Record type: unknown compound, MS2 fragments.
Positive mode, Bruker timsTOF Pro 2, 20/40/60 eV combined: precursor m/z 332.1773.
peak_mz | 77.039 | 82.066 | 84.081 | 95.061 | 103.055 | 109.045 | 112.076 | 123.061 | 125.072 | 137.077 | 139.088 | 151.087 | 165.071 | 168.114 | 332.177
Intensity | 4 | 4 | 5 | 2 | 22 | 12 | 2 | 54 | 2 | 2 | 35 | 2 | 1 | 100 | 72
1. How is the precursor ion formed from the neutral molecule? [M+H]+
2. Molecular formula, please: C18H22FN3O2
3. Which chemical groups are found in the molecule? amide; benzene ring; piperidine; aryl fluoride
4. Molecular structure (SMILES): Cc1noc(C2CCCN(C(=O)CC(C)c3cccc(F)c3)C2)n1
